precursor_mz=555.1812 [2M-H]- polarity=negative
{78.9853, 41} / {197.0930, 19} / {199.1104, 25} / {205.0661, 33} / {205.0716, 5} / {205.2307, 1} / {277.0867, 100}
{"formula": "C10H18N2O5S", "fragments": "277.0867 C10H17N2O5S-; 199.1104 C9H15N2O3-; 197.0930 C9H13N2O3-; 78.9853 CH3O2S-", "groups": "carboxylic acid, amide, sulfonamide, pyrrolidine", "smiles": "CN(CCC(=O)O)C(=O)C1CCCN1S(C)(=O)=O", "instrument": "Bruker timsTOF Pro 2", "collision_energy": "40 eV", "ccs": "225.2"}
